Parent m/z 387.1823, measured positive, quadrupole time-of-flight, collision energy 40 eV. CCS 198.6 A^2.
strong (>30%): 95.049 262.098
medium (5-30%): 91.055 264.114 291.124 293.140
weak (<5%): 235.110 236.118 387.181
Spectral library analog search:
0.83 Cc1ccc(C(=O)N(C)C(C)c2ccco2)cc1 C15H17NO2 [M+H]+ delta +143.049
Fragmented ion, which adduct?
[M+H]+
What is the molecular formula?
C23H22N4O2
Substructures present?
amide; benzene ring; pyridine; furan; pyrazole
Identify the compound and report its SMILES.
Cc1ccc(CN(C)C(=O)c2cn(Cc3ccccc3)nc2-c2cccnc2)o1
Any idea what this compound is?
1-benzyl-N-methyl-N-[(5-methylfuran-2-yl)methyl]-3-(pyridin-3-yl)-1H-pyrazole-4-carboxamide
